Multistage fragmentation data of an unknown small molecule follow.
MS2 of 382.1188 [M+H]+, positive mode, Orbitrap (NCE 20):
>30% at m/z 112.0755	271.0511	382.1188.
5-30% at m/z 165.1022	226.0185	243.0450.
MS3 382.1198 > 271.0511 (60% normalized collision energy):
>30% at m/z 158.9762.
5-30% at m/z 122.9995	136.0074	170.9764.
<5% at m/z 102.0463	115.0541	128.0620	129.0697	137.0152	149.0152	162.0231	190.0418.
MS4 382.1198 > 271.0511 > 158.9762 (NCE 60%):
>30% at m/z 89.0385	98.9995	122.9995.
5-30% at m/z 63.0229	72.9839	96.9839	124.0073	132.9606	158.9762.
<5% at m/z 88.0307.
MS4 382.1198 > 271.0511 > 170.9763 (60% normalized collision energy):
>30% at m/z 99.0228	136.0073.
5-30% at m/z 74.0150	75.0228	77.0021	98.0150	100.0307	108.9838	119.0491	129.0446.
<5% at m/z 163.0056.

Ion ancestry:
C17H22Cl2N5O+ -(C6H9NO)-> C11H13Cl2N4+ -(C4H8N4)-> C7H5Cl2+
C17H22Cl2N5O+ -(C6H9NO)-> C11H13Cl2N4+ -(C3H8N4)-> C8H5Cl2+
1. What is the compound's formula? C17H21Cl2N5O
2. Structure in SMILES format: O=C(NCc1cn(CCc2cc(Cl)ccc2Cl)nn1)C1CCNCC1
3. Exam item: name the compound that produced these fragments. N-({1-[2-(2,5-dichlorophenyl)ethyl]-1H-1,2,3-triazol-4-yl}methyl)piperidine-4-carboxamide
